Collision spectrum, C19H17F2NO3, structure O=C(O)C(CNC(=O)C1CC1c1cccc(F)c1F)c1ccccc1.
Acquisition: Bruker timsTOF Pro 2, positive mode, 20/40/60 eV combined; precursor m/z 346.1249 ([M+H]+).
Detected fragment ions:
181.047/100
163.036/48
300.120/41
133.046/39
153.052/30
328.115/27
120.082/23
127.037/16
103.055/14
151.036/8
148.077/8
191.042/8
210.073/8
143.029/7
131.051/3
346.125/3
CCS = 257.3
